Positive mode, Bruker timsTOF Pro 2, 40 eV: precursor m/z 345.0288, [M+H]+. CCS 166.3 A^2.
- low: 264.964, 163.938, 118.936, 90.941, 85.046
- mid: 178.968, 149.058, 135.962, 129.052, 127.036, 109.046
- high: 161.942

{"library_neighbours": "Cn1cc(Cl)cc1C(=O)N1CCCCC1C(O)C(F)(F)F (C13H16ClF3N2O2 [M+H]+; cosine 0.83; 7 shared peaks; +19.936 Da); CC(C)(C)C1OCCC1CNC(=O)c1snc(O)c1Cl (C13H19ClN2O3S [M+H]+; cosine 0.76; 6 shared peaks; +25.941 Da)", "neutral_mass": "344.0209", "formula": "C11H12ClF3N2O3S", "smiles": "O=C(NC(CC1CCCO1)C(F)(F)F)c1snc(O)c1Cl"}
